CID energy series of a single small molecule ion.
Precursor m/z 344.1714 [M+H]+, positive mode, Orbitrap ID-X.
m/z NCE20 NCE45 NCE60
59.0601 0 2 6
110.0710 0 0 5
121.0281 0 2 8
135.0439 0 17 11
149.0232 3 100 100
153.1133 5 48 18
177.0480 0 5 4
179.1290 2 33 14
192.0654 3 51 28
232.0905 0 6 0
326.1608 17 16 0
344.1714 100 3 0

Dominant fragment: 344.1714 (C17H22N5O3+) at low energy, 149.0232 (C8H5O3+) at high energy.
Which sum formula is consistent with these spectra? C17H21N5O3. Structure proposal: CCNc1cc(NCCNC(=O)c2ccc3c(c2)OCO3)nc(C)n1.
